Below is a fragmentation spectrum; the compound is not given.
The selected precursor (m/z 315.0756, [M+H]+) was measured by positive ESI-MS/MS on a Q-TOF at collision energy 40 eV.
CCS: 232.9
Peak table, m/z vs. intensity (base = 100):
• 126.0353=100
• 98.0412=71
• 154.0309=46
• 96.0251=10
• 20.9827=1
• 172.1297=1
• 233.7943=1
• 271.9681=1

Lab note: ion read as [M+H]+, so M = 315.0756 - 1.0073 = 314.0683 Da.
73 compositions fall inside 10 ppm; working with C14H10F4N2O2 (+1.5 ppm; RDBE 9).
Reading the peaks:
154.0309 C7H5FNO2+, loss of C7H6F3N
126.0353 C6H5FNO+, loss of C8H6F3NO
This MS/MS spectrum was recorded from O=C(Cn1cc(F)ccc1=O)Nc1ccccc1C(F)(F)F, which has the formula C14H10F4N2O2.
